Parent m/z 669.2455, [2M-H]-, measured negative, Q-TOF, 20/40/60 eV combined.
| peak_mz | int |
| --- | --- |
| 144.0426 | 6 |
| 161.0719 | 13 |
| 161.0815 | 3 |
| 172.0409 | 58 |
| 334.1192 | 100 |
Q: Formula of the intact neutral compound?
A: C19H17N3O3
Q: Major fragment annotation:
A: 334.1192 C19H16N3O3-; 172.0409 C10H6NO2-; 161.0719 C9H9N2O-
Q: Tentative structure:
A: c1cc2c(cc1CC(=O)N1c3ccccc3CC1C(N)=O)NC(=O)C2
